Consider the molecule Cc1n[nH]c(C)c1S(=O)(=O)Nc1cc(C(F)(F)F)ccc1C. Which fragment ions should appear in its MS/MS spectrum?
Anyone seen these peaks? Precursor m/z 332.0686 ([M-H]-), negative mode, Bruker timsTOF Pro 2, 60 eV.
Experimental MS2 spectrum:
TALL [above 30% of base peak]: 95.0617 [C5H7N2-]
MEDIUM [5-30%]: 94.0535 [C5H6N2-]
SHORT [below 5%]: 154.0477 [C8H6F2N-]	173.0461
Ion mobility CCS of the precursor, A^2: 165.5
